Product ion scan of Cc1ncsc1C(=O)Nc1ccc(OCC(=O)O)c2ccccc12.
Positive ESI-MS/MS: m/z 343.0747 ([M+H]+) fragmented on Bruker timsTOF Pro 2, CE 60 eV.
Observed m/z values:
{70.996, 213}
{72.004, 258}
{73.011, 146}
{77.040, 21} (C6H5+)
{80.014, 72}
{98.006, 73} (C4H4NS+)
{99.014, 1000} (C4H5NS+)
{100.022, 363} (C4H6NS+)
{103.055, 83}
{126.001, 164} (C5H4NOS+)
{130.066, 616} (C9H8N+)
{158.061, 863} (C10H8NO+)
CCS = 174.6
